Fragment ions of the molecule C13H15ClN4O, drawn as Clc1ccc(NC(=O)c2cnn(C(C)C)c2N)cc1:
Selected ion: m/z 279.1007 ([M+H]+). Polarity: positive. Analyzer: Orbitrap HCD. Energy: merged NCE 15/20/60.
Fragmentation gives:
Intense (over 30%): 110.035 [C4H4N3O+], 279.101 [C13H16ClN4O+] | Moderate (5 to 30%): 54.034, 134.071 [C7H8N3+], 152.082 [C7H10N3O+], 237.054 [C10H10ClN4O+] | Faint (up to 5%): 67.029 [C3H3N2+], 84.055 [C3H6N3+], 150.010, 178.005, 219.043 [C10H8ClN4+]
